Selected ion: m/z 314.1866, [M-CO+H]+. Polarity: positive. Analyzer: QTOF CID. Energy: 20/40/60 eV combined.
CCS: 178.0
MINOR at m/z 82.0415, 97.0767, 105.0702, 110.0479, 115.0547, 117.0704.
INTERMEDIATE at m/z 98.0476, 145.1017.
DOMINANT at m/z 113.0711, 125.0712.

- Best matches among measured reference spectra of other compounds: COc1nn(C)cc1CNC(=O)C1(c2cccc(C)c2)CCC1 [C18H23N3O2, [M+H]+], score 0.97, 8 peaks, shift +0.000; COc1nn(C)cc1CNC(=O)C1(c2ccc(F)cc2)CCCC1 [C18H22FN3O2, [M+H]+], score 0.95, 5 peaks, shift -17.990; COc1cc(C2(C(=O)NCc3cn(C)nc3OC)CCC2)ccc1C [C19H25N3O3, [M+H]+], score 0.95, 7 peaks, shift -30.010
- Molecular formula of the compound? C19H23N3O3
- Which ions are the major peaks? 145.1017 C11H13+, 125.0712 C6H9N2O+, 117.0704 C9H9+, 113.0711 C5H9N2O+
- Top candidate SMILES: COCCn1nc(C(=O)NC2CCCCc3ccccc32)ccc1=O
